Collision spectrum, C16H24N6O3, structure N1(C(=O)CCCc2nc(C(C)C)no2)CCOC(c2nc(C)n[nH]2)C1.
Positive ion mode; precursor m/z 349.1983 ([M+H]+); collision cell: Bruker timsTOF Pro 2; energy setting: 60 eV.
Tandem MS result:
69.009	35
69.045	11
72.045	22
84.057	16
86.060	26
94.029	7
96.056	12
97.064	21
98.072	100
110.071	29
111.056	34
124.075	10
124.088	8
125.082	10
126.067	91
134.071	10
139.051	8
140.070	7
151.097	8
169.110	26
